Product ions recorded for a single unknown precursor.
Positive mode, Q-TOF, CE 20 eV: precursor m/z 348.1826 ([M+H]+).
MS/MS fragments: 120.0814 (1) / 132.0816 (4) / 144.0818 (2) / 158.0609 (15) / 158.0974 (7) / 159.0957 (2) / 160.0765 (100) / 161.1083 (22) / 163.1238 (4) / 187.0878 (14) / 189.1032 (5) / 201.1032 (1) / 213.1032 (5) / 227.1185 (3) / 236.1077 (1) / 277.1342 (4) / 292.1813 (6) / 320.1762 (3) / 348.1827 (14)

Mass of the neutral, [M+H]+ basis: 348.1826 - 1.0073 = 347.1753 Da
40 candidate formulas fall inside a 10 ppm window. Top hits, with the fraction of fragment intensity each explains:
C17H22FN5O2 -1.2 ppm, 98%
C20H21N5O +2.1 ppm, 99%
C18H26N3O2P -2.7 ppm, 92%
C19H26ClN3O -3.2 ppm, 92%
C17H25N5OS -7.7 ppm, 93%
Candidate C20H21N5O preferred (+2.1 ppm, RDBE 13); candidates such as C17H22FN5O2 achieve the same coverage only with more heteroatom kinds.
MS2 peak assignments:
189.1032 C11H13N2O+, loss of C9H9N3
187.0878 C11H11N2O+, loss of C9H11N3
163.1238 C10H15N2+, loss of C10H7N3O
161.1083 C10H13N2+, loss of C10H9N3O
160.0765 C10H10NO+, loss of C10H12N4
158.0609 C10H8NO+, loss of C10H14N4
132.0816 C9H10N+, loss of C11H12N4O
Substructures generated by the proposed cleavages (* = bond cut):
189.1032 *C(=O)N1CCN(c2ccccc2)CC1
187.0878 *C(=O)N1CCN(c2ccccc2)CC1
163.1238 *N1CCN(c2ccccc2)CC1
161.1083 *N1CCN(c2ccccc2)CC1
The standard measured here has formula C20H21N5O and structure Cc1ccc(-n2cc(C(=O)N3CCN(c4ccccc4)CC3)nn2)cc1.
